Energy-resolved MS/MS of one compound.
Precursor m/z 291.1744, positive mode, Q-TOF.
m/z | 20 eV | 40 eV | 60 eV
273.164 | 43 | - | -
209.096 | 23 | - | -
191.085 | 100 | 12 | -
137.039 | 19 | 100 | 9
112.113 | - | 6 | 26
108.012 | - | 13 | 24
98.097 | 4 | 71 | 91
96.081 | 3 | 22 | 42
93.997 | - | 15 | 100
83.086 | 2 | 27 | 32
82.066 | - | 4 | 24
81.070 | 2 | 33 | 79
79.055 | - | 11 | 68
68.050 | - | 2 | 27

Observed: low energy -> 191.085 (C7H15N2O2S+) base peak; high energy -> 93.997 (CH4NO2S+) base peak.
{"adduct": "[M+H]+", "formula": "C13H26N2O3S", "smiles": "C1CCCC(N(C)S(=O)(=O)N2CCCC(O)CC2)C1"}
